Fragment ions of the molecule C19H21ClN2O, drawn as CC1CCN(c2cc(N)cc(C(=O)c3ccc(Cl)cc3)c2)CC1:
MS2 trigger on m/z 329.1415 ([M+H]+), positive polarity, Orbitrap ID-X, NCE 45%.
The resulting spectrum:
MEDIUM (5-30%): [71.049,147.091,148.099,181.088,216.057,243.068,285.115]
LARGE (>30%): [125.015,134.083,145.076,204.125,259.099]
